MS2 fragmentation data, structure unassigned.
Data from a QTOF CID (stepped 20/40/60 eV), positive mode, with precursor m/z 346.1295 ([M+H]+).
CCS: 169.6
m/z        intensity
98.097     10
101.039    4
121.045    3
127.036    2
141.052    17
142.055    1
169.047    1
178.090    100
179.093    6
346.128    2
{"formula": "C16H21F2NO3S", "smiles": "CN(C(=O)CCc1cccc(F)c1F)C1CCCC1S(C)(=O)=O"}
